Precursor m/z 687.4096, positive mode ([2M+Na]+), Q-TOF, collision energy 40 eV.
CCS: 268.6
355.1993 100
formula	C19H28N2O3
rdbe	7
